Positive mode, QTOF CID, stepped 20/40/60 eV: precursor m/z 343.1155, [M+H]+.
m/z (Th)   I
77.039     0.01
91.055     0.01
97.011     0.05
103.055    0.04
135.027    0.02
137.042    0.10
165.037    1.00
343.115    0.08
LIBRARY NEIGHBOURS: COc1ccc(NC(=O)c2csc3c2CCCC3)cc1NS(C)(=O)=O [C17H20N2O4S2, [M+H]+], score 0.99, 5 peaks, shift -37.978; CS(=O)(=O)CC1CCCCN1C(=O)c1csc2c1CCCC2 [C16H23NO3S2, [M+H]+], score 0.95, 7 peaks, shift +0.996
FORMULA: C15H22N2O3S2
PRECURSOR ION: C15H23N2O3S2+
FRAGMENTS: 165.037 C9H9OS+, 137.042 C8H9S+, 97.011 C5H5S+
GROUPS: amide; sulfonamide; piperidine; thiophene
NAME: N-methyl-1-(4,5,6,7-tetrahydro-1-benzothiophene-3-carbonyl)piperidine-4-sulfonamide
SMILES: N1(C(=O)c2csc3c2CCCC3)CCC(S(=O)(=O)NC)CC1
